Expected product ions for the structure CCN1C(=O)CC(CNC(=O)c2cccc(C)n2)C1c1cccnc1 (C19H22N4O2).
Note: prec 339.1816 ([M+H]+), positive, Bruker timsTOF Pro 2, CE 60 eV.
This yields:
strong (>30%): 92.050
medium (5-30%): 117.058 118.066 130.066
weak (<5%): 110.061 120.045 132.082 158.084
